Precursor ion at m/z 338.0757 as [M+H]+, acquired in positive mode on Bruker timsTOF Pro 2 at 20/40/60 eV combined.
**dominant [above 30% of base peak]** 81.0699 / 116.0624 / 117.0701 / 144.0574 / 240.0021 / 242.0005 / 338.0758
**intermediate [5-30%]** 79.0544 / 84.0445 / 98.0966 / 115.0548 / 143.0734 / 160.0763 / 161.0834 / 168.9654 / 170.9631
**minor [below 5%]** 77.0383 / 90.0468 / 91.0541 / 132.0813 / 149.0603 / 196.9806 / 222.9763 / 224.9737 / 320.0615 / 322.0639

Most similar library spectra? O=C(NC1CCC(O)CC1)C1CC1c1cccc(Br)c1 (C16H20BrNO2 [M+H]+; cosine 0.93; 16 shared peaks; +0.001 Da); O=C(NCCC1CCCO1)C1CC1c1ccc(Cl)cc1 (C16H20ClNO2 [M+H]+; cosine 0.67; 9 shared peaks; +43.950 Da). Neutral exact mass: 337.0677. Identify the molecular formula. C16H20BrNO2. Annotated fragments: 240.0021 C10H11BrNO+; 144.0574 C10H8O+; 117.0701 C9H9+; 116.0624 C9H8+; 81.0699 C6H9+. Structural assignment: O=C(NC1CCC(O)CC1)C1CC1c1ccc(Br)cc1. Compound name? 2-(4-bromophenyl)-N-(4-hydroxycyclohexyl)cyclopropane-1-carboxamide.
